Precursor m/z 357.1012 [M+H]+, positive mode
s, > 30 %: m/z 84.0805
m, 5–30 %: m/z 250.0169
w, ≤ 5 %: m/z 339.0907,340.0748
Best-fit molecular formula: C17H16N4O3S
Which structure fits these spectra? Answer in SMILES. NC1(c2noc(-c3csc(-c4ccc5c(c4)OCO5)n3)n2)CCCC1
Instrument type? Orbitrap ID-X
Collision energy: NCE 20%
